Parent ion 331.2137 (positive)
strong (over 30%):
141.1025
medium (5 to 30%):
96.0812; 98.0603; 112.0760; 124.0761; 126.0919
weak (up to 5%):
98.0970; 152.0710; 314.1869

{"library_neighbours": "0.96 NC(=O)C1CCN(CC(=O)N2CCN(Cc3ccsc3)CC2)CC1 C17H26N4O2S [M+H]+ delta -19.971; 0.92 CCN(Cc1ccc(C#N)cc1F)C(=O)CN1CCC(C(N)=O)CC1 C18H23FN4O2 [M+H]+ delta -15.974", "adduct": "[M+H]+", "neutral_mass": "330.2056", "candidate_formulas": "C18H26N4O2 (+2.6 ppm), C17H31ClN2O2 (-3.0 ppm), C17H30O6 (+6.6 ppm); 20 CHNOPSFCl formulas within 10 ppm", "formula": "C18H26N4O2", "fragments": "141.1025 C7H13N2O+, 124.0761 C7H10NO+, 112.0760 C6H10NO+, 98.0603 C5H8NO+, 96.0812 C6H10N+", "groups": "amide; tertiary amine; aniline nitrogen; benzene ring; piperidine; piperazine", "smiles": "NC(=O)C1CCN(CC(=O)N2CCN(c3ccccc3)CC2)CC1", "name": "1-[2-oxo-2-(4-phenylpiperazin-1-yl)ethyl]piperidine-4-carboxamide", "instrument": "Bruker timsTOF Pro 2", "collision_energy": "40 eV", "ccs": "188.5"}
